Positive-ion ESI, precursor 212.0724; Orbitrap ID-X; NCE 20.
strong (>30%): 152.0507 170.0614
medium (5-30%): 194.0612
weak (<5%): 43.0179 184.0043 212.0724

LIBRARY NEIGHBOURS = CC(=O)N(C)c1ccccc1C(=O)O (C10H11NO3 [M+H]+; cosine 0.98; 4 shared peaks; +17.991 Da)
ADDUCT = [M+H]+
FORMULA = C10H10FNO3
RDBE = 6
GROUPS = carboxylic acid; amide; benzene ring; aryl fluoride
SMILES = CC(=O)N(C)c1c(F)cccc1C(=O)O
